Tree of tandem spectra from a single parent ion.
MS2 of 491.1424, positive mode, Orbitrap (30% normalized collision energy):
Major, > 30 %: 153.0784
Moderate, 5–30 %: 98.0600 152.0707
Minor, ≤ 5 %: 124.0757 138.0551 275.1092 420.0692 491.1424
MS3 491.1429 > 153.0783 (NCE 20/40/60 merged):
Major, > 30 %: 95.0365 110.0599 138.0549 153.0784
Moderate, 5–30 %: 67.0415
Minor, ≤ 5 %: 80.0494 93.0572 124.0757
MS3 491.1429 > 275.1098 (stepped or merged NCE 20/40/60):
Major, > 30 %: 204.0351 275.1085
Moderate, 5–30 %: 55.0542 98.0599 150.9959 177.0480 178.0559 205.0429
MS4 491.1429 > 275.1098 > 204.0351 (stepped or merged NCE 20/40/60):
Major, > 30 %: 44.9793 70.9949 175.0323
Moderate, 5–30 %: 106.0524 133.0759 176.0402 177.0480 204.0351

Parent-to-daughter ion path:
C22H27N4O5S2+ -(C14H16N3O3S2)-> C8H11NO2+
Adduct: [M+H]+
Formula: C22H26N4O5S2
Class: Benzenoids > Benzene and substituted derivatives > Sulfanilides
Smiles: COc1ccc(NS(=O)(=O)c2cc(-c3nc(C)c(C(=O)N4CCCC4)s3)n(C)c2)c(OC)c1
